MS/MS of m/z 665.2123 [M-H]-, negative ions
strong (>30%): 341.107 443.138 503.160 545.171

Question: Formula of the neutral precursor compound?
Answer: C24H42O21
Question: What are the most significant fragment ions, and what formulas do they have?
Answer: 545.171 C20H33O17-; 503.160 C18H31O16-; 341.107 C12H21O11-
Question: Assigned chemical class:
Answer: Organooxygen compounds / Carbohydrates and carbohydrate conjugates
Question: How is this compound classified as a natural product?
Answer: Carbohydrates; Saccharides; Polysaccharides
Question: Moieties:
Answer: alcohol, glycoside
Question: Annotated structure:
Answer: OCC1OC(OCC2OC(OCC3OC(OCC4OC(O)C(O)C(O)C4O)C(O)C(O)C3O)C(O)C(O)C2O)C(O)C(O)C1O
Question: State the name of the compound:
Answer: Isomaltotetraose
Question: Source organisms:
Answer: Lentinula edodes
Question: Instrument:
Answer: Orbitrap ID-X
Question: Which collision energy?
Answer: NCE 15%
